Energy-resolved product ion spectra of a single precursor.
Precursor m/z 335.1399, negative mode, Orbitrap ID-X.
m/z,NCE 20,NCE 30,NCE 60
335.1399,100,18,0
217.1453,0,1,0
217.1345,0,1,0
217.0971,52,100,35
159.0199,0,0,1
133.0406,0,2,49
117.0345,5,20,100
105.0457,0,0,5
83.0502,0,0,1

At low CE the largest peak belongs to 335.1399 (C20H19N2O3-); by high CE, 117.0345 (C8H5O-) is largest.
1. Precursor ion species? [M-H]-
2. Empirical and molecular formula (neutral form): C20H20N2O3
3. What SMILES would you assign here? CC(C)CC(=O)Nc1ccc(NC(=O)c2cc3ccccc3o2)cc1
